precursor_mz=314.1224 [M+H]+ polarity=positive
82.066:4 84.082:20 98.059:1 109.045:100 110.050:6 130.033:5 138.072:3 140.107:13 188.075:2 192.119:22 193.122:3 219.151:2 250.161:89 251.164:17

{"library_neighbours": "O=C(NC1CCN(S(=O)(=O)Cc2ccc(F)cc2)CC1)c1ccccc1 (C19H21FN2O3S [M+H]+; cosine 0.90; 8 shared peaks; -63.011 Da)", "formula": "C15H20FNO3S", "precursor_ion": "C15H21FNO3S+", "groups": "sulfonamide; benzene ring; piperidine; aryl fluoride", "smiles": "C1CC(OCC=C)CCN1S(=O)(=O)Cc1cccc(F)c1", "instrument": "Bruker timsTOF Pro 2", "collision_energy": "20 eV", "ccs": "166.5"}
